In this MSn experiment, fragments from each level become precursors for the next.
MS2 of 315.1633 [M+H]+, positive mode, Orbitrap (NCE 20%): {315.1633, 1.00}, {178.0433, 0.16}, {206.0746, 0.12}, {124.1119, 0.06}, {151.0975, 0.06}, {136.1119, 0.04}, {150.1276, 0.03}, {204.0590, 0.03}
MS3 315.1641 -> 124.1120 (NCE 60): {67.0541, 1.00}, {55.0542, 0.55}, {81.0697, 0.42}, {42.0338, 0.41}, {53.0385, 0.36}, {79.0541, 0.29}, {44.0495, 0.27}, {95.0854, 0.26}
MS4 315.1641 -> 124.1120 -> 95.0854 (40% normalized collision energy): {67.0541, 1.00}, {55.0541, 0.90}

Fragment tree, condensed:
C17H23N4S+ -(C9H9N3S)-> C8H14N+ -(CH3N)-> C7H11+
Formula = C17H22N4S
Smiles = c12ncnc(N3CC(N4CC5CCCC5C4)C3)c1scc2C
